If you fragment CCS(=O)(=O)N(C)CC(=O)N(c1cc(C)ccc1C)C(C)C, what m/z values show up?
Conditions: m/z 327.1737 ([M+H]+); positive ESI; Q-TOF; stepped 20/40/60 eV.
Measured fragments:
short (up to 5%) | 105.0707 [C8H9+],107.0740,164.1441 [C11H18N+]
medium (5 to 30%) | 122.0975 [C8H12N+],132.0819 [C9H10N+],150.0922 [C9H12NO+],192.1385 [C12H18NO+],235.1818 [C14H23N2O+],284.1323
tall (over 30%) | 136.0435 [C4H10NO2S+],285.1279 [C13H21N2O3S+],327.1748 [C16H27N2O3S+]
Ion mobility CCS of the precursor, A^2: 174.7
